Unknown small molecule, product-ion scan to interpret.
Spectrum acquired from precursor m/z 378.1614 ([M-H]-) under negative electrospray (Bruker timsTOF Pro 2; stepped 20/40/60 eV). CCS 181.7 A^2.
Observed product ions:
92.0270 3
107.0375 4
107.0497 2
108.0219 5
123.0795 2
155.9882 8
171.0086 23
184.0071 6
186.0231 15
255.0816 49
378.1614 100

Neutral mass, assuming [M-H]-: 378.1614 + 1.0073 = 379.1687 Da.
Formula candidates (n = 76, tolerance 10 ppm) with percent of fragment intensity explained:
C17H25N5O3S +2.3 ppm, 100%
C13H24F2N7O2P -2.7 ppm, 94%
C15H27F2N5S2 +2.9 ppm, 96%
C14H24ClF2N7O -3.2 ppm, 94%
C12H26ClN9OS +4.5 ppm, 100%
Parsimony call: C17H25N5O3S (+2.3 ppm, RDBE 8) beats C12H26ClN9OS, which covers the fragments equally but needs more heteroatom kinds.
Fragment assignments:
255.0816 C11H15N2O3S-, loss of C6H9N3
186.0231 C7H8NO3S-, loss of C10H16N4
184.0071 C7H6NO3S-, loss of C10H18N4
107.0375 C4H3N4-, loss of C13H21NO3S
Substructures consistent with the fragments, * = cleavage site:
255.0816 *N1CCN(S(=O)(=O)c2ccc(OC)cc2)CC1
186.0231 *N(*)S(=O)(=O)c1ccc(OC)cc1
184.0071 *N(*)S(=O)(=O)c1ccc(OC)cc1
Compound: 1-(4-methoxybenzenesulfonyl)-4-{[5-(propan-2-yl)-1H-1,2,4-triazol-3-yl]methyl}piperazine. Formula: C17H25N5O3S. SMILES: COc1ccc(S(=O)(=O)N2CCN(Cc3n[nH]c(C(C)C)n3)CC2)cc1.
